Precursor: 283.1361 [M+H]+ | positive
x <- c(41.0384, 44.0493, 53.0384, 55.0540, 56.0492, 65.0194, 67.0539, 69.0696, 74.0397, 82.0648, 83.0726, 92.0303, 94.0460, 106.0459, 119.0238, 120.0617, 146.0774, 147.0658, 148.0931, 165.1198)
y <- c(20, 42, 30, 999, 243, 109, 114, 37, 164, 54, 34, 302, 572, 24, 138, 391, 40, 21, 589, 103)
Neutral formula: C13H16F2N4O. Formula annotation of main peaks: 148.0931 C7H12F2N+, 120.0617 C5H8F2N+, 94.0460 C3H6F2N+, 92.0303 C3H4F2N+, 55.0540 C4H7+. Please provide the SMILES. N#Cc1ccc(C(=O)NC2CCN(CC(F)F)CC2)[nH]1. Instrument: Orbitrap ID-X. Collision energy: NCE 60%.
